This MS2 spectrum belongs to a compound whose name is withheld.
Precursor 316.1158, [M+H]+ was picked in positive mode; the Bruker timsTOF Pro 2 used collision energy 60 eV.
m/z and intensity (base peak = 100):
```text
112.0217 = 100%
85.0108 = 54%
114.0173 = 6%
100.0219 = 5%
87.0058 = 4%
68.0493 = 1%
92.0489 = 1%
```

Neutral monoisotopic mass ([M+H]+): 316.1158 - 1.0073 = 315.1085 Da
Of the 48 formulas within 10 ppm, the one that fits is C13H21N3O2S2 (+3.2 ppm, RDBE 5).
Key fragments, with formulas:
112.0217 C5H6NS+, loss of C8H16N2O2S
100.0219 C4H6NS+, loss of C9H16N2O2S
Candidate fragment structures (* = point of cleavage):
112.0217 *Cc1scnc1C
100.0219 *c1scnc1C
With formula C13H21N3O2S2, the structure that explains the spectrum is Cc1ncsc1CNC1CCN(S(=O)(=O)C2CC2)CC1.
